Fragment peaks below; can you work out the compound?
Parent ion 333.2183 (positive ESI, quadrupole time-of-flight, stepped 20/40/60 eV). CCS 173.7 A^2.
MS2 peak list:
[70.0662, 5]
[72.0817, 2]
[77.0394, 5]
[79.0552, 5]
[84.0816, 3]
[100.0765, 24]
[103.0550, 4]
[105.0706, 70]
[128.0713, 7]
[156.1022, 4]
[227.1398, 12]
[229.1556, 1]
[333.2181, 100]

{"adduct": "[M+H]+", "formula": "C19H28N2O3", "smiles": "Cc1ccccc1COC1CCN(C(=O)C2CN(C)CCO2)CC1"}
